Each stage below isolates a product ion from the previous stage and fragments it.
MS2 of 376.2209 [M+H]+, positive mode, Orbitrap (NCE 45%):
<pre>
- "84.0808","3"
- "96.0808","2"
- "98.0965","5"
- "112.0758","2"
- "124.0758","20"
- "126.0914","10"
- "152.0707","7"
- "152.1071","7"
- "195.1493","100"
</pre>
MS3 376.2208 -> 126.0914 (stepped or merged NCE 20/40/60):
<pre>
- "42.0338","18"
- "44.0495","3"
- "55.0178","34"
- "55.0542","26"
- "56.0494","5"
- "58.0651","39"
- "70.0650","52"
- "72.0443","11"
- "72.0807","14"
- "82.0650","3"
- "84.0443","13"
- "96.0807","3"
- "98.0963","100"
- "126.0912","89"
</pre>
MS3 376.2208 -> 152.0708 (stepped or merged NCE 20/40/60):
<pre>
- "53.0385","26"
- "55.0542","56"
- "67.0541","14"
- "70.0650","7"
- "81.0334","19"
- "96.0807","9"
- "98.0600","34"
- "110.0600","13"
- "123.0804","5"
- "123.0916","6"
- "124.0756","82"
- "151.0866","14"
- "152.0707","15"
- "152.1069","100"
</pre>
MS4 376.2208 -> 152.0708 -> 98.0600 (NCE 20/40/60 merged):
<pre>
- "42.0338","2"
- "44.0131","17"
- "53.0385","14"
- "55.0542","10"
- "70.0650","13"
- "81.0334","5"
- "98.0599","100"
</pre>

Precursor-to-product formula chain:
C18H29F3N3O2+ -(C11H17F3N2O)-> C7H12NO+
C18H29F3N3O2+ -(C10H19F3N2)-> C8H10NO2+ -(C3H2O)-> C5H8NO+
Formula	C18H28F3N3O2
Smiles	O=C(NCC1CC1)C1CCCN(CC(=O)N2CCCC(C(F)(F)F)C2)C1
